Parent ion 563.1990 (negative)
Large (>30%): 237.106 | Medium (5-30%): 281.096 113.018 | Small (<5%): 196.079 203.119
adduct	[2M-H]-
formula	C13H18N2O3S
fragments	281.096 C13H17N2O3S-; 237.106 C12H17N2OS-; 113.018 C4H5N2S-
smiles	CC1CCCC(C(=O)NCc2nc(C(=O)O)cs2)C1
instrument	Bruker timsTOF Pro 2
collision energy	40 eV
ccs	233.5
